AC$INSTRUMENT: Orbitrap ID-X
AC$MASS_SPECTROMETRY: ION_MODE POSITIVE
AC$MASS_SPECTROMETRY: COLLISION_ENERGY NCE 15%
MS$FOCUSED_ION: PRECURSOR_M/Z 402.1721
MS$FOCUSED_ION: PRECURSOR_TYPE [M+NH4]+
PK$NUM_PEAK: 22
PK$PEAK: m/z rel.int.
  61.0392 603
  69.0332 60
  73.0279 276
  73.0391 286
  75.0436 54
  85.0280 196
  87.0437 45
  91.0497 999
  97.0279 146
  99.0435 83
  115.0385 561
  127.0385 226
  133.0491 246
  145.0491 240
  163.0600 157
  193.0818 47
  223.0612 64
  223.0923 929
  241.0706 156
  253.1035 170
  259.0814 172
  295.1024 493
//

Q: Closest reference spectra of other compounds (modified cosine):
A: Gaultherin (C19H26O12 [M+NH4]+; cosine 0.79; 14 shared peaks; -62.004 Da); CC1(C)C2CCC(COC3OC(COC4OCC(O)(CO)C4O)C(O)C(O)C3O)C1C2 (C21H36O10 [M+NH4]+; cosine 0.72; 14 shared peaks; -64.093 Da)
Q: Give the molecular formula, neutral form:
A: C13H24N2O11
Q: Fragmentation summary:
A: 295.1024 C11H19O9+; 223.0923 C7H15N2O6+; 133.0491 C5H9O4+; 115.0385 C5H7O3+; 91.0497 C2H7N2O2+; 73.0391 C2H5N2O+; 73.0279 C3H5O2+; 61.0392 CH5N2O+
Q: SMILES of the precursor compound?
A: C[N+]([O-])=NCOC1OC(COC2OCC(O)C(O)C2O)C(O)C(O)C1O
Q: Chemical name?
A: Macrozamin
Q: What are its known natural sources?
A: Cycas revoluta, Cycas media
